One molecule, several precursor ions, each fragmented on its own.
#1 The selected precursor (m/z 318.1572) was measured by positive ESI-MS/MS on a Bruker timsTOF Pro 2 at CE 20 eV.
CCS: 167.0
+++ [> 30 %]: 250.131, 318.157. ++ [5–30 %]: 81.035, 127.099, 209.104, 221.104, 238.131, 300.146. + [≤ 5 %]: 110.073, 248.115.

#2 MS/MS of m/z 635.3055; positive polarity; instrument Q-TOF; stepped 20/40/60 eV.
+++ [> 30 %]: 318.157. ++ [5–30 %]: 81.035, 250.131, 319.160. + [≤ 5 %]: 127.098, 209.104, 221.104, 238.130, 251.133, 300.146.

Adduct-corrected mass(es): 317.1499 from 318.1572 as [M+H]+; 317.1491 from 635.3055 as [2M+H]+.
Elemental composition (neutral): C15H19N5O3
Note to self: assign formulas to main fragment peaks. from the [M+H]+ precursor, 300.146 C15H18N5O2+; 250.131 C11H16N5O2+; 221.104 C10H13N4O2+; 127.099 C5H11N4+; 81.035 C5H5O+
Enter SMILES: CCn1cnnc1CNC(=O)C1CC(=O)N(Cc2ccco2)C1
